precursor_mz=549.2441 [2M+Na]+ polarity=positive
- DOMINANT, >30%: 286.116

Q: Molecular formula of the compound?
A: C13H17N3O3
Q: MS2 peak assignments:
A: 286.116 C13H17N3NaO3+
Q: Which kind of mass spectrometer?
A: Bruker timsTOF Pro 2
Q: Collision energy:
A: stepped 20/40/60 eV
Q: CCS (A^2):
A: 278.7
